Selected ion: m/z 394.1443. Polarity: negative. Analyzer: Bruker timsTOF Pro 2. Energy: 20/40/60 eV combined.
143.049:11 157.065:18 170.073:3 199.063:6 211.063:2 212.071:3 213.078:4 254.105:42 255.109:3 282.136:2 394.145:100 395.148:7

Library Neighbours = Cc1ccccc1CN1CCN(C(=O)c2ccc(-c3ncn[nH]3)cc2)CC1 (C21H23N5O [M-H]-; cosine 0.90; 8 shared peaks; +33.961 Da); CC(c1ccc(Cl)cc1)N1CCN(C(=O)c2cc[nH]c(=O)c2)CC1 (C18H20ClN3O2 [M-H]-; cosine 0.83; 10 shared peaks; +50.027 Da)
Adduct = [M-H]-
Candidate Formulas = C21H22ClN5O (+0.7 ppm), C10H25Cl2F2N9O (-2.9 ppm), C16H24F3N3O3S (+6.4 ppm); 117 CHNOPSFCl formulas within 10 ppm
Formula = C21H22ClN5O
Fragments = 254.105 C13H12N5O-, 213.078 C11H9N4O-, 199.063 C10H7N4O-, 157.065 C11H9O-, 143.049 C10H7O-
Smiles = CC(c1ccccc1Cl)N1CCN(C(=O)c2ccc(-c3ncn[nH]3)cc2)CC1
